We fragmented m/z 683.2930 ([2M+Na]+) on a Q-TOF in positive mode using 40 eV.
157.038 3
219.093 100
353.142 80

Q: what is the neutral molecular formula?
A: C17H22N4OS
Q: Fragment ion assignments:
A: 353.142 C17H22N4NaOS+, 219.093 C10H16N2NaS+, 157.038 C7H6N2NaO+
Q: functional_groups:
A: urea; pyridine; thiazole
Q: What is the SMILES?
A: Cc1nc2c(s1)CCCC2CN(C)C(=O)Nc1cnccc1C
